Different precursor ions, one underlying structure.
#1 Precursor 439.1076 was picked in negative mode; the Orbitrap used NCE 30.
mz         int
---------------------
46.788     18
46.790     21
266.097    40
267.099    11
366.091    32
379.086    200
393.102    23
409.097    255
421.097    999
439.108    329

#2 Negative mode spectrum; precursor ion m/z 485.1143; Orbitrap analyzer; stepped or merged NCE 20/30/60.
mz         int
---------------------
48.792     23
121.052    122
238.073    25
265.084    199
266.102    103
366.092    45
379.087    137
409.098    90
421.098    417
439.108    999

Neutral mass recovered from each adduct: 440.1149 from 439.1076 as [M-H]-, 440.1161 from 485.1143 as [M+HCOO]-.
{"formula": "C21H18ClFN6O2", "fragments": "from the [M-H]- precursor, 421.097 C21H15ClFN6O-; 409.097 C20H15ClFN6O-; 379.086 C19H13ClFN6-", "name": "Ravoxertinib", "smiles": "c1cnn(C)c1Nc1nccc(-c2ccn(C(CO)c3ccc(Cl)c(F)c3)c(=O)c2)n1"}
